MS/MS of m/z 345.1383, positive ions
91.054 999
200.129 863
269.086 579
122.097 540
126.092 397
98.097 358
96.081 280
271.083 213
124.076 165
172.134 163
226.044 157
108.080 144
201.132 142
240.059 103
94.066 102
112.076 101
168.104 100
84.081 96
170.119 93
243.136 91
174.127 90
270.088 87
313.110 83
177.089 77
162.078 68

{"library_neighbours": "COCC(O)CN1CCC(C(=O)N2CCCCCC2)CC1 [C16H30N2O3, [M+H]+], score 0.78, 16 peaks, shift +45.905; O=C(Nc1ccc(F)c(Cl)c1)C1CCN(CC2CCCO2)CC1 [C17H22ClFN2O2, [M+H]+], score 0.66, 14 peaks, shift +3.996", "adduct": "[M+H]+", "candidate_formulas": "C18H26Cl2O2 (+0.1 ppm), C16H22ClFN2O3 (+2.1 ppm), C20H22FO2P (-9.1 ppm); 72 CHNOPSFCl formulas within 10 ppm", "formula": "C16H22ClFN2O3", "fragments": "269.086 C13H15ClFN2O+, 200.129 C10H18NO3+, 126.092 C7H12NO+, 122.097 C8H12N+, 98.097 C6H12N+", "smiles": "COCC(O)CN1CCC(C(=O)Nc2ccc(F)c(Cl)c2)CC1", "instrument": "Bruker timsTOF Pro 2", "collision_energy": "40 eV", "ccs": "182.6"}
